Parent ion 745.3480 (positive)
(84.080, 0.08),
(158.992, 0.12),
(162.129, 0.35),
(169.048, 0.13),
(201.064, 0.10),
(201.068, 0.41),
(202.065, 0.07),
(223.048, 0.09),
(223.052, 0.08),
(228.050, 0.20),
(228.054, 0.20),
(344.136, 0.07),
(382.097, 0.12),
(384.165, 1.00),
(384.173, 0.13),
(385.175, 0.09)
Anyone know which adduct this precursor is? [2M+Na]+. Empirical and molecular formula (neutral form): C22H23N3O2. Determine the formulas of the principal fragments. 223.048 C11H8N2NaO2+; 162.129 C11H16N+; 84.080 C5H10N+. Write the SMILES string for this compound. Cc1ccc(C2CCCN2C(=O)CCc2nc3ccccc3c(=O)[nH]2)cc1. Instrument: Bruker timsTOF Pro 2. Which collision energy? 60 eV. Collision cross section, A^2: 267.4.
